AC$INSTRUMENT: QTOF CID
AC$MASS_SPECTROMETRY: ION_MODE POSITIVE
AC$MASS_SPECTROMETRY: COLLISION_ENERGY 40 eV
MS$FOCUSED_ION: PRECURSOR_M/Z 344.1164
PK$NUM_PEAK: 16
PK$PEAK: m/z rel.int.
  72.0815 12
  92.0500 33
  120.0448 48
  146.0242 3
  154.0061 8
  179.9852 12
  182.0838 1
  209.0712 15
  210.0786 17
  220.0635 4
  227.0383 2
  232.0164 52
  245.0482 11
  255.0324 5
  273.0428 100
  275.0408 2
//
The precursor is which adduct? [M+H]+
Deduce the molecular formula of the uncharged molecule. C18H18ClN3O2
Inferred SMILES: Cc1ncccc1C(=O)Nc1cc(Cl)ccc1C(=O)N1CCCC1
